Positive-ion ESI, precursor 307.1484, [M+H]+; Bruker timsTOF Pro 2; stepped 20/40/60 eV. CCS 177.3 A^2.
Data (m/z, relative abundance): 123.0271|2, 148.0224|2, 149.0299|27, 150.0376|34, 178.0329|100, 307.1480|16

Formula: C16H22N2O2S
Smiles: O=c1sc2cc(CN3CCC(C)(CO)CC3)ccc2n1C
Name: 6-{[4-(hydroxymethyl)-4-methylpiperidin-1-yl]methyl}-3-methyl-2,3-dihydro-1,3-benzothiazol-2-one
